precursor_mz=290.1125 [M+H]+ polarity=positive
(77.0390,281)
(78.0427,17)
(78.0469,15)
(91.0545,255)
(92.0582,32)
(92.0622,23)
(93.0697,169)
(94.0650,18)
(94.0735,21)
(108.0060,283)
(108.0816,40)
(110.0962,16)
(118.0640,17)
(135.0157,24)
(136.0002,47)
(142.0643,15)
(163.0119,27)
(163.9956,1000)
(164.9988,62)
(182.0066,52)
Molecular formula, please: C12H14F3N3O2. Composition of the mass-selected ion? C12H15F3N3O2+. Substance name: N-{3-aminospiro[3.3]heptan-1-yl}-2-(trifluoromethyl)-1,3-oxazole-4-carboxamide. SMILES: NC1CC(NC(=O)c2coc(C(F)(F)F)n2)C12CCC2. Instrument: Bruker timsTOF Pro 2. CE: 40 eV. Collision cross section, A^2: 173.7.
